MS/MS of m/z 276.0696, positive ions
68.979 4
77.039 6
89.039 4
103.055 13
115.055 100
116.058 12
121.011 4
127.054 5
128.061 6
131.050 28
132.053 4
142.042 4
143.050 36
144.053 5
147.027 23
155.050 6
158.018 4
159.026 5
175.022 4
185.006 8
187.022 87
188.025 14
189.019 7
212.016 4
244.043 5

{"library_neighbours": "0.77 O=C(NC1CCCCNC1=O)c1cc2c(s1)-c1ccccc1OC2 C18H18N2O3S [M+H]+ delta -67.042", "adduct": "[M+H]+", "formula": "C14H13NO3S", "fragments": "244.043 C13H10NO2S+, 212.016 C12H6NOS+, 187.022 C11H7OS+, 185.006 C11H5OS+, 159.026 C10H7S+, 147.027 C9H7S+, 89.039 C7H5+, 77.039 C6H5+", "neutral_losses": "CH4O (methanol) to 244.043", "smiles": "CON(C)C(=O)c1cc2c(s1)-c1ccccc1OC2", "instrument": "Bruker timsTOF Pro 2", "collision_energy": "60 eV", "ccs": "157.6"}
